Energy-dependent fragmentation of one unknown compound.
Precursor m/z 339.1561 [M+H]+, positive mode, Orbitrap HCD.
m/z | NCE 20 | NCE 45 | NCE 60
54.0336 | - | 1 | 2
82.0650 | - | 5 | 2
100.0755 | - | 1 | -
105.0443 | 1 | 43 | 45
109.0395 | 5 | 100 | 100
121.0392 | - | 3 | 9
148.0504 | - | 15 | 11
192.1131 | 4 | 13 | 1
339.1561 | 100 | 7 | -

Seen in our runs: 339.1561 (C17H19N6O2+) tops the low-energy scan, 109.0395 (C5H5N2O+) tops the high-energy scan.
1. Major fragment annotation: 192.1131 C10H14N3O+; 148.0504 C7H6N3O+; 109.0395 C5H5N2O+; 105.0443 C6H5N2+
2. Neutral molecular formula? C17H18N6O2
3. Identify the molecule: 4-{5-[1-(1-METHYL-1H-PYRAZOLE-5-CARBONYL)PIPERIDIN-2-YL]-1,2,4-OXADIAZOL-3-YL}PYRIDINE
4. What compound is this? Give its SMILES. Cn1nccc1C(=O)N1CCCCC1c1nc(-c2ccncc2)no1
